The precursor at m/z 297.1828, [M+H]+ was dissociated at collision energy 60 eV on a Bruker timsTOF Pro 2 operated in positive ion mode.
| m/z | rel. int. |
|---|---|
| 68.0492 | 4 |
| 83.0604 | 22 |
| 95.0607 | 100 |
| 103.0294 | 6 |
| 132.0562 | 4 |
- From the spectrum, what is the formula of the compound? C16H20N6
- Give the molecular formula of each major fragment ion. 132.0562 C7H6N3+, 103.0294 C6H3N2+, 95.0607 C5H7N2+, 83.0604 C4H7N2+, 68.0492 C4H6N+
- Detected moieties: secondary amine, nitrile, pyridine, piperidine, imidazole
- Canonical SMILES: Cn1cncc1CNC1CCN(c2ccc(C#N)cn2)CC1
- What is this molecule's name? 6-(4-{[(1-methyl-1H-imidazol-5-yl)methyl]amino}piperidin-1-yl)pyridine-3-carbonitrile
